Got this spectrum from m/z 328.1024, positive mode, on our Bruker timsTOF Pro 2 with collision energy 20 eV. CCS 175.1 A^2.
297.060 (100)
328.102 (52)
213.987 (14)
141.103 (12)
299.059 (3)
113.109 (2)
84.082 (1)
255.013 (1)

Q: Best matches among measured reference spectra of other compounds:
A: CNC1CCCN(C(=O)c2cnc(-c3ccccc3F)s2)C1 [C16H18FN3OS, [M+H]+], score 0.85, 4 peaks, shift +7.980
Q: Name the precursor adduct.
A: [M+H]+
Q: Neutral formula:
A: C14H22BrN3O
Q: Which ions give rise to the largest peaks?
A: 297.060 C13H18BrN2O+, 213.987 C8H9BrNO+, 141.103 C7H13N2O+
Q: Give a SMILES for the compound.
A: CNCC1CCCN1C(=O)c1cc(Br)cn1C(C)C
